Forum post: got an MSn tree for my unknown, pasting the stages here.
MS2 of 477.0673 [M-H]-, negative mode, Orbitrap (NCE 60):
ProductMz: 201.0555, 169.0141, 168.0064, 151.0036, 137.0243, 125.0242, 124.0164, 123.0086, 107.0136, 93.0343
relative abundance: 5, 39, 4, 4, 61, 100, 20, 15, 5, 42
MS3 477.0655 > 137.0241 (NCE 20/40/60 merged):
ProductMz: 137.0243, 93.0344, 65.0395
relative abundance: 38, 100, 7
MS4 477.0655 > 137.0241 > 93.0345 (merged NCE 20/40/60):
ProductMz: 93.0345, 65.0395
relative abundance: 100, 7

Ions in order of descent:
C21H17O13- -(C14H12O10)-> C7H5O3- -(CO2)-> C6H5O-
Question: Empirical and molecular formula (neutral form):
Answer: C21H18O13
Question: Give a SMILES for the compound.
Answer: O=C(O)C1=CC(OC(=O)c2cc(O)c(O)c(O)c2)C(O)C(OC(=O)c2cc(O)c(O)c(O)c2)C1
Question: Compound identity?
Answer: 3,5-Di-O-galloylshikimic acid
Question: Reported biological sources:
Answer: Castanopsis sieboldii, Castanopsis cuspidata
